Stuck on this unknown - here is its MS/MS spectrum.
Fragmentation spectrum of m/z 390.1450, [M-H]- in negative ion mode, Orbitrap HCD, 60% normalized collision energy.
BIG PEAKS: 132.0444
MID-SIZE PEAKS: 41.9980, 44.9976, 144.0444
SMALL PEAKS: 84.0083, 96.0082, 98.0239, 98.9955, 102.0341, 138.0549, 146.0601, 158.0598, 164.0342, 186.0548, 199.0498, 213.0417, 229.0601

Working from [M-H]-: M = 390.1450 + 1.0073 = 391.1523 Da.
With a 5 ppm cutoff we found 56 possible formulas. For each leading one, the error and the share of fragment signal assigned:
C17H22ClN7O2 -0.2 ppm, 99%
C16H22N7O3P +0.3 ppm, 100%
C15H18FN9O3 +1.6 ppm, 100%
C22H21N3O4 -2.4 ppm, 100%
Fragment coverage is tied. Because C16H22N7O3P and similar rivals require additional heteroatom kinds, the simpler C22H21N3O4 is chosen (-2.4 ppm; RDBE 14).
Consistent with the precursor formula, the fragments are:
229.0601 C12H9N2O3-, loss of C10H11NO
144.0444 C9H6NO-, loss of C13H14N2O3
132.0444 C8H6NO-, loss of C14H14N2O3
102.0341 C7H4N-, loss of C15H16N2O4
96.0082 C4H2NO2-, loss of C18H18N2O2
44.9976 CHO2-, loss of C21H19N3O2
41.9980 CNO-, loss of C21H20N2O3; cyanate
Cleavage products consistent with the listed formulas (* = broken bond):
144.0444 *CN1Cc2ccccc2C1=O
132.0444 *N1Cc2ccccc2C1=O
Class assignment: Carboxylic acids and derivatives
In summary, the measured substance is COC(=O)C(Cc1c[nH]c2ccccc12)NC(=O)CN1Cc2ccccc2C1=O, of composition C22H21N3O4.
